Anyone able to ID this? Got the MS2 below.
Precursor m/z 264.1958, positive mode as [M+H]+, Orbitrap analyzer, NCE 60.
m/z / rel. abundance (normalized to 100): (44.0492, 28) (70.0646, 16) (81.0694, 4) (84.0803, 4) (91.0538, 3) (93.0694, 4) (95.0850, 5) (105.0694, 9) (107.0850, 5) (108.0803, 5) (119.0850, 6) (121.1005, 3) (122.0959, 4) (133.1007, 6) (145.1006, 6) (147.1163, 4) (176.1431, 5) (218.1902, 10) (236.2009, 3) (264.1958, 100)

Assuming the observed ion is [M+H]+, M is 264.1958 - 1.0073 = 263.1885 Da.
Q: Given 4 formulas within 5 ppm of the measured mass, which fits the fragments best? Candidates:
C16H25NO2 0.0 ppm, 100%
C9H25N7S -2.6 ppm, 44%
C13H26FNO3 -4.4 ppm, 47%
The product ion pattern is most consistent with C16H25NO2 (mass error 0.0 ppm, RDBE 5).
The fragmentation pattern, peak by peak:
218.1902 C15H24N+, loss of formic acid (or H2O + CO) (CH2O2)
145.1006 C11H13+, loss of C5H13NO2
133.1007 C10H13+, loss of C6H13NO2
119.0850 C9H11+, loss of C7H15NO2
105.0694 C8H9+, loss of C8H17NO2
70.0646 C4H8N+, loss of C12H18O2; pyrrolinium (proline/pyrrolidine immonium)
44.0492 C2H6N+, loss of C14H20O2
Which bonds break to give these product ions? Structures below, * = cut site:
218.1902 *C1C(C(C)C)C(*)C2N(C)CC3CCC1C32C
Predicted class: Organoheterocyclic compounds / Indoles and derivatives
Hit: Dendrobine, C16H25NO2, CC(C)C1C2OC(=O)C1C1CCC3CN(C)C2C31C
